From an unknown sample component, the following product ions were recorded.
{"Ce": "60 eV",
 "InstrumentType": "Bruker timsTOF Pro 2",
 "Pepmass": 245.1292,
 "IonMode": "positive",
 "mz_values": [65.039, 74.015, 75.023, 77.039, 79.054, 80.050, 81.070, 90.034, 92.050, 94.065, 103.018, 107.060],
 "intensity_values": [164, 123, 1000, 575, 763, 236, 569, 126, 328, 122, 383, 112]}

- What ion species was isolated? [M+H]+
- Anyone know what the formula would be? C14H16N2O2
- Structure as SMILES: c1(C(N)=O)cccc(NC(=O)C2CC=CCC2)c1
- Identified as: 3-(cyclohex-3-ene-1-amido)benzamide
